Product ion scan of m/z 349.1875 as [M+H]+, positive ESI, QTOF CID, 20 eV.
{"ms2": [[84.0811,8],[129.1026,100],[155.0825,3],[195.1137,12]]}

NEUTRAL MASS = 348.1798
PRECURSOR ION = C17H25N4O4+
FRAGMENTS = 195.1137 C10H15N2O2+, 129.1026 C6H13N2O+, 84.0811 C5H10N+
FORMULA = C17H24N4O4
RDBE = 8
GROUPS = amide; lactam; urea; benzene ring
NAME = N-[3-(2-{[(2-oxoazepan-3-yl)carbamoyl]amino}ethoxy)phenyl]acetamide
SMILES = CC(=O)Nc1cccc(OCCNC(=O)NC2CCCCNC2=O)c1
